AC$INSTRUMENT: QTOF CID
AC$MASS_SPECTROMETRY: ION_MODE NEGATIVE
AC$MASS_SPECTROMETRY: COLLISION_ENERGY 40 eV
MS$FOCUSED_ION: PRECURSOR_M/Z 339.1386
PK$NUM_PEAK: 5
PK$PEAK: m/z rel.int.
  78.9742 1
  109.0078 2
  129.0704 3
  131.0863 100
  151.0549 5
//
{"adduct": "[M-H]-", "formula": "C16H24N2O4S", "groups": "carboxylic acid; sulfonamide; benzene ring; pyrrolidine", "smiles": "Cc1ccc(C2CN(S(=O)(=O)N(C)C(C)C)CC2C(=O)O)cc1"}
